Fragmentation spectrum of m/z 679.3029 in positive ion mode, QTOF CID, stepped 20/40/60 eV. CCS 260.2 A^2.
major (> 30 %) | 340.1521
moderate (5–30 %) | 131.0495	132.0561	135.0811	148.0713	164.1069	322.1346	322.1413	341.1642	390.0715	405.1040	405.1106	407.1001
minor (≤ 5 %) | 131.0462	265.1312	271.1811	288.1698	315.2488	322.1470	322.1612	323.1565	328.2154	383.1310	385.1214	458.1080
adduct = [2M+H]+
formula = C20H21NO4
precursor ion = C40H43N2O8+
name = 4-[3-(7-methoxy-1,2,3,4-tetrahydroisoquinolin-2-yl)-3-oxopropyl]benzoic acid
smiles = COc1ccc2c(c1)CN(C(=O)CCc1ccc(C(=O)O)cc1)CC2
